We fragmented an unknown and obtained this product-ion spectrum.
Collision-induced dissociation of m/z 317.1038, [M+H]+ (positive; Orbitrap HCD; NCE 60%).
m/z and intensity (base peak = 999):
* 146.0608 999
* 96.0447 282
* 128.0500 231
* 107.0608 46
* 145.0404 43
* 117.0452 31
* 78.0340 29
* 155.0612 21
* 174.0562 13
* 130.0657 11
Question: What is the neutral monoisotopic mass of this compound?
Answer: 316.0960
Question: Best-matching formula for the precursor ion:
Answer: C18H13N4O2+
Question: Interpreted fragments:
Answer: 145.0404 C8H5N2O+; 128.0500 C9H6N+; 117.0452 C7H5N2+
Question: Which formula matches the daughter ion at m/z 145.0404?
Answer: C8H5N2O+
Question: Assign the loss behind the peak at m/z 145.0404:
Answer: C10H8N2O
Question: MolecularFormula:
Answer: C18H12N4O2
Question: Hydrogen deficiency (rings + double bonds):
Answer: 15
Question: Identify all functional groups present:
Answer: amide; benzene ring; pyridine
Question: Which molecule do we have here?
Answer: N-[3-(PYRIDIN-2-YL)-1,2-OXAZOL-5-YL]QUINOLINE-2-CARBOXAMIDE
Question: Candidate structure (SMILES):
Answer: O=C(Nc1cc(-c2ccccn2)no1)c1ccc2ccccc2n1
